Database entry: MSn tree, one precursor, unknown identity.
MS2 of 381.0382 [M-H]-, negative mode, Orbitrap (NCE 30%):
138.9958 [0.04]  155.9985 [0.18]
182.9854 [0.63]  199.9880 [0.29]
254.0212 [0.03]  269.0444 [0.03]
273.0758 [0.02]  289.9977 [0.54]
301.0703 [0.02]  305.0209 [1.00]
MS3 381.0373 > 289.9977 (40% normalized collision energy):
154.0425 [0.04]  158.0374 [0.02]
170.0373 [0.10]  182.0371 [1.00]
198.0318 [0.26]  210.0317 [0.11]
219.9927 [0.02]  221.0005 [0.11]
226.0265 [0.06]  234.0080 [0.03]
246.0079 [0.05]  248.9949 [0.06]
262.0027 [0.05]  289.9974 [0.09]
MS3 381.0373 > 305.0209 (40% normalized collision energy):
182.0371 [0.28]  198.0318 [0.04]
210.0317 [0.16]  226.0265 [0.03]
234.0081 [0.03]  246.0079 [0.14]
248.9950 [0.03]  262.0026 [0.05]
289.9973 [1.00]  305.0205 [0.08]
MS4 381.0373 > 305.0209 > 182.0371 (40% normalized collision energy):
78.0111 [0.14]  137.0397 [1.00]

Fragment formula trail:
C17H14ClO8- -(C3H7O3)-> C14H7ClO5-
C17H14ClO8- -(C2H4O3)-> C15H10ClO5-
1. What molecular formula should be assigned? C17H15ClO8
2. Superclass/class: Benzenoids > Benzene and substituted derivatives > Diphenylethers
3. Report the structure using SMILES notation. C(=O)(OC)c1cc(O)cc(OC)c1Oc1c(Cl)c(C)cc(O)c1C(=O)O
4. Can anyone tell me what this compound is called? 3-chloro-6-hydroxy-2-(4-hydroxy-2-methoxy-6-methoxycarbonylphenoxy)-4-methylbenzoic acid
